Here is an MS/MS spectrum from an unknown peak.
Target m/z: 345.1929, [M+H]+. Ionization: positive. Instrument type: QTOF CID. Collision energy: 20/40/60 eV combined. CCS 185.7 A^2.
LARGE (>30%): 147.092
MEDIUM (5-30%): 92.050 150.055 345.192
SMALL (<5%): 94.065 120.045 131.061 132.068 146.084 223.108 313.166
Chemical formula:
C18H24N4O3
Give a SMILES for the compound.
COc1nc(C)ccc1C(=O)N1CC(OC)CC1c1nc(C)c(C)[nH]1
Give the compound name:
3-[(2S,4R)-2-(4,5-dimethyl-1H-imidazol-2-yl)-4-methoxypyrrolidine-1-carbonyl]-2-methoxy-6-methylpyridine
